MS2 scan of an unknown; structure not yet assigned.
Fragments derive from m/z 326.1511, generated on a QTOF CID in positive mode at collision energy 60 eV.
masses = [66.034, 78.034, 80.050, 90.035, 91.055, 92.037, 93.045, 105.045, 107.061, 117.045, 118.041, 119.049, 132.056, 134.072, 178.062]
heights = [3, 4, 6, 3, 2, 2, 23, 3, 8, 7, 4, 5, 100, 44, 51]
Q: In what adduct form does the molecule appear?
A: [M+H]+
Q: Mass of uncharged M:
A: 325.1426
Q: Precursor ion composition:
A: C18H20N3O3+
Q: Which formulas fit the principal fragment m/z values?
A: 178.062 C8H8N3O2+, 134.072 C7H8N3+, 132.056 C7H6N3+, 119.049 C8H7O+, 118.041 C6H4N3+, 117.045 C7H5N2+
Q: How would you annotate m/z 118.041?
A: C6H4N3+
Q: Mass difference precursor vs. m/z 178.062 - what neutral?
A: C10H12O
Q: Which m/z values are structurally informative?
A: 91.055 = benzyl/tropylium
Q: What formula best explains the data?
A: C18H19N3O3
Q: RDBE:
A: 11
Q: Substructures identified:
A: ester; methoxy; benzene ring; pyridine; imidazole
Q: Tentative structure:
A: COc1ccccc1CC(C)OC(=O)c1cnc2c(c1)ncn2C
